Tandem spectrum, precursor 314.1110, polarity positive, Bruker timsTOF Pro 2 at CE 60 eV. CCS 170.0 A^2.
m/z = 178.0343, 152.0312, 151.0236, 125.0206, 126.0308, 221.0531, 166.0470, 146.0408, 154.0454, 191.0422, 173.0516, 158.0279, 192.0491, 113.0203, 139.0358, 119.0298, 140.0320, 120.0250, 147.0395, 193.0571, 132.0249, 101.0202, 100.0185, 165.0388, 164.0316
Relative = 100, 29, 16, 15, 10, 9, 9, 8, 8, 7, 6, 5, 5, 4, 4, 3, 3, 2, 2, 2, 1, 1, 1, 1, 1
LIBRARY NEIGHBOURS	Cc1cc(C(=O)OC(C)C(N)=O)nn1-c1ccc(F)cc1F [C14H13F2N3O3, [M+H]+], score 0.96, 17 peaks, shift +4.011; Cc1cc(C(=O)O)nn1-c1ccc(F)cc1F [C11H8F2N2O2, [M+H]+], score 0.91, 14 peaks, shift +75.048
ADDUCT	[M+H]+
NEUTRAL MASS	313.1027
FORMULA	C17H13F2N3O
GROUPS	amide, benzene ring, pyrazole, aryl fluoride, alkyne
SMILES	C#CCN(CC#C)C(=O)c1cc(C)n(-c2ccc(F)cc2F)n1
